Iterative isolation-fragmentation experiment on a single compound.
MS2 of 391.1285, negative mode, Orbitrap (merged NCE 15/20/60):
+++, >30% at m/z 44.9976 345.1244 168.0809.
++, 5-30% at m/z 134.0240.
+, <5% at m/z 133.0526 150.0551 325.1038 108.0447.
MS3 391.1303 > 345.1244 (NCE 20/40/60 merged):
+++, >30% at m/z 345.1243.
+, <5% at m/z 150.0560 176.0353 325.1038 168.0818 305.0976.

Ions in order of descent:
C22H19N2O5- -(CH2O2)-> C21H17N2O3-
1. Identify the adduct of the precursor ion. [M+HCOO]-
2. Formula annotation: C21H18N2O3
3. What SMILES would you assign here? CC(=O)Nc1cccc(OC(=O)N(c2ccccc2)c2ccccc2)c1
